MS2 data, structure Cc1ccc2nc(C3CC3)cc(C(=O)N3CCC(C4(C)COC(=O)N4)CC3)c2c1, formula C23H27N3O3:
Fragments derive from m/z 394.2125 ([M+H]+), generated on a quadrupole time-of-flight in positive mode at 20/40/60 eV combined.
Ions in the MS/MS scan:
strong (>30%): 183.105 [C13H13N+] 394.213 [C23H28N3O3+]
medium (5-30%): 167.073 [C12H9N+] 182.097 [C13H12N+] 184.112 [C13H14N+] 210.092 [C14H12NO+]
weak (<5%): 142.066 [C10H8N+] 156.081 [C11H10N+] 181.089 [C13H11N+]
CCS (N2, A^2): 197.1
